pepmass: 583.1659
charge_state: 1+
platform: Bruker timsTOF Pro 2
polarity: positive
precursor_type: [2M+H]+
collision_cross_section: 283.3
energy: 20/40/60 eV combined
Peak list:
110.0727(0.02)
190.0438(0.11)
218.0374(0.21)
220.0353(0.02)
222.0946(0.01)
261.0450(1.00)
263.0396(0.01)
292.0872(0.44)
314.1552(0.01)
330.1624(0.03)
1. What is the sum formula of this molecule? C12H13N5O2S
2. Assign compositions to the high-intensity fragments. 190.0438 C9H8N3S+
3. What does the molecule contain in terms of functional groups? amide; imide; urea; thioether; benzene ring
4. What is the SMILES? CNC(=O)NC(=O)CSc1nncn1-c1ccccc1
